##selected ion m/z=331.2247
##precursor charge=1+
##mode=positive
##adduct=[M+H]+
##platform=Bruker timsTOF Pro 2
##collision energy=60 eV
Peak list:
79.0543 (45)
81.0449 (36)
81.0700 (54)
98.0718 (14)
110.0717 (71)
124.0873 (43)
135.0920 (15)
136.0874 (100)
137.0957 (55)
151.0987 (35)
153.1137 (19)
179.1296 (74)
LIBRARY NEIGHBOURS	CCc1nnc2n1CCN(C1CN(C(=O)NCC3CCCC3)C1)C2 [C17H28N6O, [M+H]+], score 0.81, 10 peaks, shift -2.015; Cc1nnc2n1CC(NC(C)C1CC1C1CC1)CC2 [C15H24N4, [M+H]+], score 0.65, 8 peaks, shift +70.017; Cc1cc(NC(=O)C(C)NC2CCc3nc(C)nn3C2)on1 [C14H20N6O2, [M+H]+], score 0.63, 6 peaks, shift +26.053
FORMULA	C17H26N6O
FRAGMENTS	179.1296 C9H15N4+; 136.0874 C7H10N3+; 110.0717 C5H8N3+
SMILES	CCc1nnc2n1CCN(C1CN(C(=O)NC3C=CCCC3)C1)C2
